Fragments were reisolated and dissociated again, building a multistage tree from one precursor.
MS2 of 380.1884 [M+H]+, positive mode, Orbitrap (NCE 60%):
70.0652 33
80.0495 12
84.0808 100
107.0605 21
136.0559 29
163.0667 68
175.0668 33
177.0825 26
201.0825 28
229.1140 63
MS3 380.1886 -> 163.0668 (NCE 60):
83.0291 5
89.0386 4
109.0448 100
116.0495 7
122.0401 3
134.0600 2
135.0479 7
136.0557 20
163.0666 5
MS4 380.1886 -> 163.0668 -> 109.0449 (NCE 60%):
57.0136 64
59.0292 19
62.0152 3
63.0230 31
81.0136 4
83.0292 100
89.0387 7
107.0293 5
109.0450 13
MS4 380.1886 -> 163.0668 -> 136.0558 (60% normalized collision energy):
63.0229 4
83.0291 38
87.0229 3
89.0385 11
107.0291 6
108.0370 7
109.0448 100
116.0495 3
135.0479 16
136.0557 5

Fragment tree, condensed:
C21H23FN5O+ -(C12H15N3O)-> C9H8FN2+ -(C2H2N2)-> C7H6F+
C21H23FN5O+ -(C12H15N3O)-> C9H8FN2+ -(CHN)-> C8H7FN+
Question: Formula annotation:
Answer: C21H22FN5O
Question: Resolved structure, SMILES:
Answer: O=C(CCc1cncnc1)N1CCCCC1c1ncc(-c2cccc(F)c2)[nH]1
